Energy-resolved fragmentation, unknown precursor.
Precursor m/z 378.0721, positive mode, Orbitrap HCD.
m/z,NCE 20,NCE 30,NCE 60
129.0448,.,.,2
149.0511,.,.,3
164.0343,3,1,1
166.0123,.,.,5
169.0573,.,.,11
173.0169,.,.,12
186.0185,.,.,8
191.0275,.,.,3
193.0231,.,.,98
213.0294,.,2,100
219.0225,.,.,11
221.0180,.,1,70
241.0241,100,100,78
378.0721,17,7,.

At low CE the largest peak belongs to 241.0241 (C10H7F2N2OS+); by high CE, 213.0294 (C9H7F2N2S+) is largest.
Name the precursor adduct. [M+H]+
What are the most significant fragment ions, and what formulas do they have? 241.0241 C10H7F2N2OS+; 221.0180 C10H6FN2OS+; 213.0294 C9H7F2N2S+; 193.0231 C9H6FN2S+; 173.0169 C9H5N2S+
Based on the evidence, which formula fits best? C17H13F2N3O3S
Annotation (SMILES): Cc1cc(C(F)F)nc2sc(C(=O)Nc3ccc4c(c3)OCO4)c(N)c12
Substance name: 3-amino-N-(1,3-benzodioxol-5-yl)-6-(difluoromethyl)-4-methylthieno[2,3-b]pyridine-2-carboxamide
